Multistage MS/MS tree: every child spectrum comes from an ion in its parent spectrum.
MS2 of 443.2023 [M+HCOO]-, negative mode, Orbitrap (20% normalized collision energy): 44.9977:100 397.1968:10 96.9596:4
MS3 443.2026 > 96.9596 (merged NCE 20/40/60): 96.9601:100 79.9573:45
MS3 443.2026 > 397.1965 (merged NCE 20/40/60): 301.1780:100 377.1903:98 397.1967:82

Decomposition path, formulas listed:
C19H26F3N6O3- -(CH2O2)-> C18H24F3N6O-
FORMULA: C18H25F3N6O
SMILES: O=C(c1cc2n(n1)C(C(F)(F)F)CC(c1cnn(C)c1)N2)N(CCC)CCC
